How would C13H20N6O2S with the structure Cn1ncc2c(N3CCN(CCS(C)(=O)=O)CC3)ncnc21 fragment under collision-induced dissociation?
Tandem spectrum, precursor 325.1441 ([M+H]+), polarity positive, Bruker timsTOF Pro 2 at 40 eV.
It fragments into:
strong (>30%): 176.0937 [C8H10N5+] 202.1098 [C10H12N5+]
medium (5-30%): 133.0514 [C6H5N4+]
weak (<5%): 150.0764 [C6H8N5+] 149.0831 150.0812 203.1077
Collision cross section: 166.0
